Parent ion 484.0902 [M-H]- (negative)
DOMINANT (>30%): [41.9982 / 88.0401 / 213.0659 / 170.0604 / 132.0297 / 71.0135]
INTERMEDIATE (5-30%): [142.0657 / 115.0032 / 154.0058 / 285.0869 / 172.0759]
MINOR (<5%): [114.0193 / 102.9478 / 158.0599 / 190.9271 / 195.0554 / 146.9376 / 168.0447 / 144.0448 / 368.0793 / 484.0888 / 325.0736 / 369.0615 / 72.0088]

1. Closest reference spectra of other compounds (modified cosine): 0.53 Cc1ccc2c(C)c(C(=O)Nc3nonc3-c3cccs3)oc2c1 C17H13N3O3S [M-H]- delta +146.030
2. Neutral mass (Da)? 485.0990
3. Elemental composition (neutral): C23H20ClN3O7
4. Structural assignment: O=C(O)CC(NC(=O)C(Cc1cc(=O)[nH]c2ccccc12)NC(=O)c1ccc(Cl)cc1)C(=O)O
5. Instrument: Orbitrap ID-X, MSn scans merged into one pseudo-MS2
6. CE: merged NCE 20/30/40/60
